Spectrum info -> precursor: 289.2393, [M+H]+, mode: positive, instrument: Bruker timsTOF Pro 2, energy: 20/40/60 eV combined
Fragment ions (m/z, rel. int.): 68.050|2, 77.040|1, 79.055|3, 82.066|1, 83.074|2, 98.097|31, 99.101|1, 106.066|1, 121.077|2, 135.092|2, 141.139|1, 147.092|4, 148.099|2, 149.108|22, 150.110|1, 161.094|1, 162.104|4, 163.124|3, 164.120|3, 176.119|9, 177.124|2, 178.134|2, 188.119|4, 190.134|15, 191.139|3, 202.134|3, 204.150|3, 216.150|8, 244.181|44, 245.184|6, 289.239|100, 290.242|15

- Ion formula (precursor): C17H29N4+
- Product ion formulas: 244.181 C15H22N3+; 190.134 C11H16N3+; 176.119 C10H14N3+; 149.108 C9H13N2+; 98.097 C6H12N+
- Neutral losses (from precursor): C2H7N (dimethylamine or ethylamine) to 244.181
- Deduce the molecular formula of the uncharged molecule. C17H28N4
- What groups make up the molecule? tertiary amine, aniline nitrogen, pyrimidine
- Compound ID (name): N,N-dimethyl-1-(2-methyl-5,6,7,8-tetrahydroquinazolin-4-yl)azepan-4-amine
- Connectivity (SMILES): Cc1nc2c(c(N3CCCC(N(C)C)CC3)n1)CCCC2
